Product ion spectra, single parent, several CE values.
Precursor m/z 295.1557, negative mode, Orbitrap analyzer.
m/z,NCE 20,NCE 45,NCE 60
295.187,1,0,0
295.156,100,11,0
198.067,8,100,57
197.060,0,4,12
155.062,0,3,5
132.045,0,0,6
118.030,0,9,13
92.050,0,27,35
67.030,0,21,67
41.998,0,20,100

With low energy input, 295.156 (C17H19N4O-) is the prominent product ion; with high energy input, 41.998 (CNO-) is.
1. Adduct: [M-H]-
2. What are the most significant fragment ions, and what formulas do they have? 198.067 C11H8N3O-; 197.060 C11H7N3O-; 118.030 C7H4NO-; 92.050 C6H6N-; 67.030 C3H3N2-; 41.998 CNO-
3. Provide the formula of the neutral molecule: C17H20N4O
4. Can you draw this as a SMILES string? O=C(Nc1cccc(Cn2ccnc2)c1)N1C2CCC1CC2
